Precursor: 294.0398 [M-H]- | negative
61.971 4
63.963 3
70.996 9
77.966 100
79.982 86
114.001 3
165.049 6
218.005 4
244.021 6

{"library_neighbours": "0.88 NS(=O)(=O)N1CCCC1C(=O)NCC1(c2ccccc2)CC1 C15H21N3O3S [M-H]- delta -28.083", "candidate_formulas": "C6H15F2N3O4S2 (-0.4 ppm), C9H14FN3O3S2 (+3.4 ppm), C9H7ClFN9 (-8.9 ppm), C11H10ClF4N3 (-9.7 ppm); 54 CHNOPSFCl formulas within 10 ppm", "formula": "C9H14FN3O3S2", "rdbe": "4", "groups": "alcohol, sulfonamide, pyrrolidine, thiazole", "smiles": "Cc1nc(N2CC(F)CC2CO)sc1S(N)(=O)=O", "instrument": "Bruker timsTOF Pro 2", "collision_energy": "40 eV", "ccs": "165.9"}
